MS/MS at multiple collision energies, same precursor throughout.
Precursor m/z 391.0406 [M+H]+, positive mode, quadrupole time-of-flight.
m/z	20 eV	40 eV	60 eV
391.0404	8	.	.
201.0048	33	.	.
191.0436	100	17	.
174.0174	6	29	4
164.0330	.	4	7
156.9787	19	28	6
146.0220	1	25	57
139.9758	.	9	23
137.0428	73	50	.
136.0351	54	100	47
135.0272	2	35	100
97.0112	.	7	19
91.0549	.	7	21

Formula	C15H13F3N2O3S2
Smiles	CC1CC(NC(=O)c2ccc(C(F)(F)F)cn2)c2ccsc2S1(=O)=O
